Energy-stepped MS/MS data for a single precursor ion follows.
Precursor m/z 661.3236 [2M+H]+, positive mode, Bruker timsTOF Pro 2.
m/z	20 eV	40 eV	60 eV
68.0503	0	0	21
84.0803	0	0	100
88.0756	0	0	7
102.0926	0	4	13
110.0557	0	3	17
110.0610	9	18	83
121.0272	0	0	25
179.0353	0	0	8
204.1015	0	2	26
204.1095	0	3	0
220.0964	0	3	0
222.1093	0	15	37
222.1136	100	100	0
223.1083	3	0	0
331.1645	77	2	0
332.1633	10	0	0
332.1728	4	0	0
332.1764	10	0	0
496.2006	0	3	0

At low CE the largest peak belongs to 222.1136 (C12H16NO3+); by high CE, 84.0803 (C5H10N+) is largest.
{"fragments": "331.1645 C18H23N2O4+, 222.1136 C12H16NO3+, 204.1015 C12H14NO2+, 121.0272 C7H5O2+, 110.0610 C6H8NO+, 102.0926 C5H12NO+, 84.0803 C5H10N+, 68.0503 C4H6N+", "formula": "C18H22N2O4", "smiles": "Cc1noc(C)c1COc1ccccc1C(=O)N1CCC(C)(O)C1"}
